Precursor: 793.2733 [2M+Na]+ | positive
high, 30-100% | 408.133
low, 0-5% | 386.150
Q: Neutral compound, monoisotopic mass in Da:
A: 385.1426
Q: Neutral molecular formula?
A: C23H19N3O3
Q: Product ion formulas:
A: 408.133 C23H19N3NaO3+
Q: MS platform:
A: Bruker timsTOF Pro 2
Q: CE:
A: 40 eV
Q: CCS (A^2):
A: 280.8
